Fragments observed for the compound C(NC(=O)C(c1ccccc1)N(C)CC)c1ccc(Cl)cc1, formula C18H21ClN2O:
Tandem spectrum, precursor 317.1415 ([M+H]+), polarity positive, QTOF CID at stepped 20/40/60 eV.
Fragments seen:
89.039=2, 91.055=6, 120.082=11, 125.016=30, 140.027=6, 148.113=100, 165.071=5, 166.078=6
201.047=7, 230.073=5, 317.142=19
